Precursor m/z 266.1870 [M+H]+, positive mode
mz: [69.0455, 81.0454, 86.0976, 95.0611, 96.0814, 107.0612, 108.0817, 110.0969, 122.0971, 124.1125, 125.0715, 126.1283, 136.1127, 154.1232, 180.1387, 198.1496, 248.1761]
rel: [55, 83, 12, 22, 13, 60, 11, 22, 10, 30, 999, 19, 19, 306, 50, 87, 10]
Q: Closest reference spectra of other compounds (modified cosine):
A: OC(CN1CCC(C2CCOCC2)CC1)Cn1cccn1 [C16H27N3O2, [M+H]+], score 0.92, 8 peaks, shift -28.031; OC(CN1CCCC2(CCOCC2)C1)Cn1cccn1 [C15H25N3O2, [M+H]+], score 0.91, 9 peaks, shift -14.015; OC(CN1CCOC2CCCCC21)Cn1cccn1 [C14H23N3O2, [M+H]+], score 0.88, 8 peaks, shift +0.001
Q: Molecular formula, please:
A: C14H23N3O2
Q: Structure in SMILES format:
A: CC1(C)CN(CC(O)Cn2cccn2)C2COCC21
Q: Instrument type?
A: Bruker timsTOF Pro 2
Q: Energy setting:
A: 40 eV
Q: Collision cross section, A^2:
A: 157.0
